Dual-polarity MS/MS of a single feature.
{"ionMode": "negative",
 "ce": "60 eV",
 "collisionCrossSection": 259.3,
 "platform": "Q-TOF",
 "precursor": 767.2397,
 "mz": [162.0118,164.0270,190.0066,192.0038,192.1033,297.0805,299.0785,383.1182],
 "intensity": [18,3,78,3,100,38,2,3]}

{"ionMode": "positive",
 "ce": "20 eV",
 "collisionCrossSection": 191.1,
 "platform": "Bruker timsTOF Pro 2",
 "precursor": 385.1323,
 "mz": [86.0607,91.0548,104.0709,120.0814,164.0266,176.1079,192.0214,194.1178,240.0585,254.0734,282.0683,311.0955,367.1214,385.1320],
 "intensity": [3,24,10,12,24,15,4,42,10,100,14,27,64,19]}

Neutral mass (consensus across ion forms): 384.1235 from 767.2397 as [2M-H]-; 384.1250 from 385.1323 as [M+H]+
What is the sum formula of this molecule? C21H21ClN2O3
Assign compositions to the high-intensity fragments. from the [M+H]+ precursor, 367.1214 C21H20ClN2O2+, 311.0955 C18H16ClN2O+, 194.1178 C11H16NO2+, 164.0266 C9H7ClN+, 91.0548 C7H7+
Structure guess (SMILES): CC(CN(Cc1ccccc1)C(=O)Cc1c[nH]c2cc(Cl)ccc12)C(=O)O
